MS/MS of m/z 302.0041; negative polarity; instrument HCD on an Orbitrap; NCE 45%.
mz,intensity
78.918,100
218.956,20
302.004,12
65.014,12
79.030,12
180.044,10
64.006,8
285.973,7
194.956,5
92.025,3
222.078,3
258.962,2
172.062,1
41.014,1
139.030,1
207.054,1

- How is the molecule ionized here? [M-H]-
- Which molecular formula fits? C12H10BrN5
- What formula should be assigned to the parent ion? C12H9BrN5-
- Determine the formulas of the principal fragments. 285.973 C11H5BrN5-, 78.918 Br-
- Are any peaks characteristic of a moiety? 78.918 = bromide
- Putative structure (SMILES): CNc1ncnc2c1cnn2-c1cccc(Br)c1
